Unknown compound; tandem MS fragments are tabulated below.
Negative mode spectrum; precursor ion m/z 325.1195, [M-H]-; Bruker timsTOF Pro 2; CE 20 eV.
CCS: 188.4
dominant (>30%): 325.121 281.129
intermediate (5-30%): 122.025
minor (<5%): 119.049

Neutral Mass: 326.1267
Precursor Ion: C18H17N2O4-
Fragments: 281.129 C17H17N2O2-, 122.025 C6H4NO2-
Neutral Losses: CO2 (carbon dioxide) to 281.129
Formula: C18H18N2O4
Rdbe: 11
Groups: carboxylic acid, amide, benzene ring, pyridine, morpholine
Smiles: CC1CN(C(=O)c2ccc(C(=O)O)nc2)C(c2ccccc2)CO1
